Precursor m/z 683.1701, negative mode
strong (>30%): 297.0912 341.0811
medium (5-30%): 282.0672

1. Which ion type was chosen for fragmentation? [2M-H]-
2. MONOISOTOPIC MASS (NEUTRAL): 342.0886
3. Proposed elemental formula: C14H18N2O6S
4. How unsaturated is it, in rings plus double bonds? 7
5. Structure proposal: COC(C)(C(=O)O)C(=O)Nc1cccc(S(=O)(=O)NC2CC2)c1
6. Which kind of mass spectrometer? Bruker timsTOF Pro 2
7. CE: 20 eV
8. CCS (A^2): 237.8
